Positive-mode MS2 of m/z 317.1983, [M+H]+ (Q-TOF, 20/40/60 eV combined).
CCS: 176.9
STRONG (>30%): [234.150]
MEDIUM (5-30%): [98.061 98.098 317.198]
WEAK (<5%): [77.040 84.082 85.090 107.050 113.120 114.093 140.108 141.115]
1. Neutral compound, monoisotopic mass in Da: 316.1899
2. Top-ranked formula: C17H24N4O2
3. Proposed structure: Cn1cnnc1CN1CC(COc2ccccc2)OC(C)(C)C1
